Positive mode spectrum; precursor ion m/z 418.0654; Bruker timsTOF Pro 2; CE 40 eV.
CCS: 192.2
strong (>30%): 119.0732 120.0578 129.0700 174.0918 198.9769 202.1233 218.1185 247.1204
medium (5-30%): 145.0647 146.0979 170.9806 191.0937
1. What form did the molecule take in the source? [M+H]+
2. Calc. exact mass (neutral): 417.0576
3. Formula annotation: C20H20BrNO4
4. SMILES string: CC(Oc1ccc(Br)cc1)C(=O)N1CC(C(=O)O)C(c2ccccc2)C1
